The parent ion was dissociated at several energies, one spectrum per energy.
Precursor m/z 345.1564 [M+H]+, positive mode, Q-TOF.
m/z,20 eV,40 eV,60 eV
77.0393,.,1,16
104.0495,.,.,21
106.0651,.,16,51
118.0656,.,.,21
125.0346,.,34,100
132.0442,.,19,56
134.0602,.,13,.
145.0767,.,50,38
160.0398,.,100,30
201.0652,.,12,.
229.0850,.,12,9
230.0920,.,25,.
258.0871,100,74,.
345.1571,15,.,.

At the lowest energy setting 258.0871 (C13H12N3O3+) is the base peak; at the highest, 125.0346 (C5H5N2O2+) is.
FRAGMENTS	258.0871 C13H12N3O3+, 230.0920 C12H12N3O2+, 201.0652 C11H9N2O2+, 160.0398 C9H6NO2+, 145.0767 C9H9N2+, 134.0602 C8H8NO+, 132.0442 C8H6NO+, 125.0346 C5H5N2O2+
FORMULA	C17H20N4O4
NAME	3-methyl-N-[4-methyl-3-(morpholine-4-carbonyl)phenyl]-2-oxo-2,3-dihydro-1H-imidazole-4-carboxamide
SMILES	Cc1ccc(NC(=O)c2c[nH]c(=O)n2C)cc1C(=O)N1CCOCC1
